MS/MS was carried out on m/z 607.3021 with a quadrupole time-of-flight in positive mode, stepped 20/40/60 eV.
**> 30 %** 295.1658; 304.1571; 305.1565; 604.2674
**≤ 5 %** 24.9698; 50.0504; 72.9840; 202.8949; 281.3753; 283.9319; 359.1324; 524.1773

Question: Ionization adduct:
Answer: [2M+H]+
Question: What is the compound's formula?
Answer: C17H21NO4
Question: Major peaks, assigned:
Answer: 304.1571 C17H22NO4+
Question: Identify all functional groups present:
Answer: carboxylic acid; amide; methoxy; benzene ring; piperidine
Question: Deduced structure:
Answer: COC1(C(=O)N2CCC(c3ccccc3C(=O)O)CC2)CC1
